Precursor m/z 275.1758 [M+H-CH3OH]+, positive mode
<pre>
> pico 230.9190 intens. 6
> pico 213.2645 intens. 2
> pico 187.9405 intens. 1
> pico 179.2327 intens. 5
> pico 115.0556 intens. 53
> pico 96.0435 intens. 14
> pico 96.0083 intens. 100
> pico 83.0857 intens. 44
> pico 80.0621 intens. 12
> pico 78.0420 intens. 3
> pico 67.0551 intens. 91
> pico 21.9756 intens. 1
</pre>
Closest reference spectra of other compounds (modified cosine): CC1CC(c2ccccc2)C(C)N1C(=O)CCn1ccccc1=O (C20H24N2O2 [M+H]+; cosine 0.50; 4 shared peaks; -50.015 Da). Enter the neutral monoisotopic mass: 306.1943. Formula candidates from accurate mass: C17H26N2O3 (+1.3 ppm), C12H27ClN6O (+4.1 ppm), C17H26F4 (-7.6 ppm); 14 CHNOPSFCl formulas within 10 ppm. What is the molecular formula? C17H26N2O3. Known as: 1-(2-cyclohexyl-1,3-oxazole-4-carbonyl)-4-methoxy-4-methylpiperidine. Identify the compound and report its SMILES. o1cc(C(=O)N2CCC(C)(OC)CC2)nc1C1CCCCC1. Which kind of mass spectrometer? Bruker timsTOF Pro 2. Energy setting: 60 eV. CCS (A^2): 169.1.
